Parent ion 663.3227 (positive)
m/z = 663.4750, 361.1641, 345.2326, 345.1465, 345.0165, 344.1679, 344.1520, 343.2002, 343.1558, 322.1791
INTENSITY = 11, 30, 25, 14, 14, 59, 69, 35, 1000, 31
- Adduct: [2M+Na]+
- What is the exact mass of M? 320.1671
- Suggest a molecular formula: C16H24N4OS
- Instrument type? Bruker timsTOF Pro 2
- Collision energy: 20 eV
